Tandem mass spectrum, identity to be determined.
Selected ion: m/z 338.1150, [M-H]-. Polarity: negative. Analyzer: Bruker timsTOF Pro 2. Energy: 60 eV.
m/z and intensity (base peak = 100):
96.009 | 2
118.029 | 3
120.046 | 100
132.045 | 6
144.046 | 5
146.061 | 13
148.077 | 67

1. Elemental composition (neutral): C18H17N3O4
2. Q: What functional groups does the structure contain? amide; phenol; benzene ring; furan
3. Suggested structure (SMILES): c1ccc2c(c1O)N(C(=O)CCc1nc(-c3ccoc3)no1)CCC2
